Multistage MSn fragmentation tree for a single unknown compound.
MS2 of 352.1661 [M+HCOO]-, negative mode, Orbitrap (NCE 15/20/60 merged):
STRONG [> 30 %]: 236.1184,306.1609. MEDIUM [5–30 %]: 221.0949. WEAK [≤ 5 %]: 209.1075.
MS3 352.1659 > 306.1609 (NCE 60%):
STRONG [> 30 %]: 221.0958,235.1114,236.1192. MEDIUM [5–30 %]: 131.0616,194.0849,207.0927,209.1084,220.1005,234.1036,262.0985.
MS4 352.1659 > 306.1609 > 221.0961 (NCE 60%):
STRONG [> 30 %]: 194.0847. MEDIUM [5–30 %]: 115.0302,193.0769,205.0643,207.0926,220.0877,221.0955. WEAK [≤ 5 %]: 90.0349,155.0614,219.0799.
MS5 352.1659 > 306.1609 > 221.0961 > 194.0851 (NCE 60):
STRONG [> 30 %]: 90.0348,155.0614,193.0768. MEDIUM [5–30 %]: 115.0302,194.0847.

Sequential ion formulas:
C20H22N3O3- -(CH2O2)-> C19H20N3O-
Molecular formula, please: C19H21N3O. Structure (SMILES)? CCCC(=O)Nc1cc(-c2nc3ccc(C)cc3[nH]2)ccc1C. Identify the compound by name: N-[2-METHYL-5-(6-METHYL-1H-1,3-BENZODIAZOL-2-YL)PHENYL]BUTANAMIDE.
